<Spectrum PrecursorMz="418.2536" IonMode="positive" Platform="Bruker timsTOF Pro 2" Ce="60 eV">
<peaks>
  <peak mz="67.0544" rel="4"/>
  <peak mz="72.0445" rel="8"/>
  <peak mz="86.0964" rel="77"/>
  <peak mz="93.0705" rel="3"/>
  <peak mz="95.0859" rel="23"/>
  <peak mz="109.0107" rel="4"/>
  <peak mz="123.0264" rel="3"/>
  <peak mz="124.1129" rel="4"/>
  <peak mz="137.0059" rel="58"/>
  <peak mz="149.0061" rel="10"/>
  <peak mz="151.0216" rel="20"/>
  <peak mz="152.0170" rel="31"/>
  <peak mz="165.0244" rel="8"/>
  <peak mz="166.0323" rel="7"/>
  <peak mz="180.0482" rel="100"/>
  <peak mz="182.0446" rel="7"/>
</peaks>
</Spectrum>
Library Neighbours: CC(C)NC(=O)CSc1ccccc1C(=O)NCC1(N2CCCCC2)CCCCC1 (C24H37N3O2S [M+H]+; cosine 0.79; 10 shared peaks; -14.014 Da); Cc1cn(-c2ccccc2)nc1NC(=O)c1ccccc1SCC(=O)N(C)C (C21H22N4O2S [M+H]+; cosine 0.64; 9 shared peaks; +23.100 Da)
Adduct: [M+H]+
Candidate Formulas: C20H34ClF2N5 (-1.8 ppm), C23H35N3O2S (+3.2 ppm), C13H33F2N9O2S (+4.1 ppm), C16H36FN3O8 (-5.6 ppm), C18H35F4N3OS (+6.3 ppm); 67 CHNOPSFCl formulas within 10 ppm
Formula: C23H35N3O2S
Fragments: 180.0482 C9H10NOS+; 152.0170 C7H6NOS+; 151.0216 C8H7OS+; 149.0061 C8H5OS+; 137.0059 C7H5OS+; 95.0859 C7H11+; 86.0964 C5H12N+; 72.0445 C3H6NO+
Smiles: CN(C)C(=O)CSc1ccccc1C(=O)NCC1(N2CCCCC2)CCCCC1
